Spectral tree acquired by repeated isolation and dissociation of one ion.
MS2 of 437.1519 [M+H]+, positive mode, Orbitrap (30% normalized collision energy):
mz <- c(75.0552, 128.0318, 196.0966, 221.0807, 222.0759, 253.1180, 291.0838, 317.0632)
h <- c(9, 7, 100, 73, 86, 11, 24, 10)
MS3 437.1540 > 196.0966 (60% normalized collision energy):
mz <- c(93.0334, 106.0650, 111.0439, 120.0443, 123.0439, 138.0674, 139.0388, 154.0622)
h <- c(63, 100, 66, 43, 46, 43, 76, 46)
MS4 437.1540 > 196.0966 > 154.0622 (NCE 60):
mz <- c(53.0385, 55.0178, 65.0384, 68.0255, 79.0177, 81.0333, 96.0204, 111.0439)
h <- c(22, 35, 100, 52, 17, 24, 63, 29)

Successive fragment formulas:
C18H24F3N2O7+ -(C8H10F3NO4)-> C10H14NO3+ -(C2H4N)-> C8H10O3+
Suggest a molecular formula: C18H23F3N2O7
Identify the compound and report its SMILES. N1(C)C(=O)NC(c2cc(OC)c(OC)c(OC)c2)C(C(=O)OCC)C1(O)C(F)(F)F
